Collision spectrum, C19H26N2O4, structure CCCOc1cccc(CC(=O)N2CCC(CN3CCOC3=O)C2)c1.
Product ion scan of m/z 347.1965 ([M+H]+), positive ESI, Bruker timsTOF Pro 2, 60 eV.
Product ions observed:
```text
107.0500=100
77.0399=27
149.0971=22
171.1136=17
79.0553=16
84.0819=11
100.0402=11
82.0662=8
91.0551=8
142.0872=7
154.0867=4
88.0399=3
93.0711=3
```
